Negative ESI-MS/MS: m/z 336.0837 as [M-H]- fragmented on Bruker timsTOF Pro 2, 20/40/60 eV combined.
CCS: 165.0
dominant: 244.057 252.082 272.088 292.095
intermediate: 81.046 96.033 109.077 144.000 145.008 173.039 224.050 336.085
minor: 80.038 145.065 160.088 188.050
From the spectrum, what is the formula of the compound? C12H17F2N3O4S
Structure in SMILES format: CCn1cc(S(=O)(=O)N2CCC(F)(F)C(C(=O)O)C2)nc1C
